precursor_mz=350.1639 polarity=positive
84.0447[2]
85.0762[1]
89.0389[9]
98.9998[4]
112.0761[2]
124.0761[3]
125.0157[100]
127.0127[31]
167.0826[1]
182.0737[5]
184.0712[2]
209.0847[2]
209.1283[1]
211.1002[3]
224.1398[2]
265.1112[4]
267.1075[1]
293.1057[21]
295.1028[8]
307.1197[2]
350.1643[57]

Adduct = [M+H]+
Formula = C18H24ClN3O2
Fragments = 293.1057 C15H18ClN2O2+; 125.0157 C7H6Cl+; 89.0389 C7H5+
Name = 4-{4-[(2-chlorophenyl)methyl]piperazine-1-carbonyl}-1-ethylpyrrolidin-2-one
Smiles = CCN1CC(C(=O)N2CCN(Cc3ccccc3Cl)CC2)CC1=O
Instrument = Bruker timsTOF Pro 2
Collision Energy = 20/40/60 eV combined
Ccs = 189.8
